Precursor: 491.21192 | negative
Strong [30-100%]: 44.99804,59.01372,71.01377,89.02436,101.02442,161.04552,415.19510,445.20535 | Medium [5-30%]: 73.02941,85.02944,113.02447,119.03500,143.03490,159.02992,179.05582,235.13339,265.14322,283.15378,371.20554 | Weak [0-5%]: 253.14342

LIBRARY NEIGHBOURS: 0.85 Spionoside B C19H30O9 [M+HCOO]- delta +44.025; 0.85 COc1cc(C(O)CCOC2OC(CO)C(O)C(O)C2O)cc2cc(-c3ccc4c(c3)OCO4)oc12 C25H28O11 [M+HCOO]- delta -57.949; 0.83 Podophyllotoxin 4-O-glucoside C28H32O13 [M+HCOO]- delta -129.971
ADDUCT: [M+HCOO]-
CANDIDATE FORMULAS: C10H27F5N10O4 (+0.1 ppm), C20H37F3O3S2 (+0.2 ppm), C21H34O10 (-3.3 ppm), C20H41Cl2O4P (+4.0 ppm); 81 CHNOPSFCl formulas within 5 ppm
FORMULA: C21H34O10
FRAGMENTS: 445.20535 C21H33O10-; 415.19510 C20H31O9-; 161.04552 C6H9O5-; 101.02442 C4H5O3-; 44.99804 CHO2-
CLASS: Organooxygen compounds / Carbohydrates and carbohydrate conjugates
NP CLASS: Terpenoids > Sesquiterpenoids > Guaiane sesquiterpenoids
SMILES: CC(=O)C1CC(C(C)(C)OC2OC(CO)C(O)C(O)C2O)CCC2(CO)OC(=O)CC12
INSTRUMENT: Orbitrap ID-X
COLLISION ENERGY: NCE 30%
